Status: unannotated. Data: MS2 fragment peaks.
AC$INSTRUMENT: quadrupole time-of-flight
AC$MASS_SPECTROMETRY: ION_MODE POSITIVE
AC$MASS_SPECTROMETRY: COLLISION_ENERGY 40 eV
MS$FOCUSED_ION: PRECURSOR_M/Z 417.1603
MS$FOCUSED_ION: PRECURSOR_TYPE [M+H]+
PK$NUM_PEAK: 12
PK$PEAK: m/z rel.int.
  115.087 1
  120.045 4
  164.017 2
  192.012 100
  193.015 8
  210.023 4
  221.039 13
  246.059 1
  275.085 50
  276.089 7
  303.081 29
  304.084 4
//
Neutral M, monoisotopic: 416.1518
Determine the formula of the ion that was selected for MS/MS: C20H25N4O4S+
Which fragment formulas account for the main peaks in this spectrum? 303.081 C15H15N2O3S+, 275.085 C14H15N2O2S+, 192.012 C9H6NO2S+, 120.045 C7H6NO+
Label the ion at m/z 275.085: C14H15N2O2S+
Assign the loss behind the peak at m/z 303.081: C5H10N2O
Molecular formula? C20H24N4O4S
Degree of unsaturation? 11
Substructures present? amide, piperidine, pyrrolidine, furan, thiazole
Enter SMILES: Cc1ccc(-c2nc(C(=O)N3CCC(C(=O)N4CCCC4C(N)=O)CC3)cs2)o1
